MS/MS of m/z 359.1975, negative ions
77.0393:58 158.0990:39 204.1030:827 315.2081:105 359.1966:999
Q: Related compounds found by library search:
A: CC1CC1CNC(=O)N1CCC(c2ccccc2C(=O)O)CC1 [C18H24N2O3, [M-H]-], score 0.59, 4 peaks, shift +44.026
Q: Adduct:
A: [M-H]-
Q: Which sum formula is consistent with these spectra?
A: C20H28N2O4
Q: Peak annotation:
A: 315.2081 C19H27N2O2-, 204.1030 C12H14NO2-, 158.0990 C11H12N-, 77.0393 C6H5-
Q: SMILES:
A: O=C(O)c1ccccc1C1CCN(C(=O)NCCOC2CCCC2)CC1
Q: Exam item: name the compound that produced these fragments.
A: 2-(1-{[2-(cyclopentyloxy)ethyl]carbamoyl}piperidin-4-yl)benzoic acid
Q: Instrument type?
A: Bruker timsTOF Pro 2
Q: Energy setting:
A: 20/40/60 eV combined
Q: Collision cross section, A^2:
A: 205.5
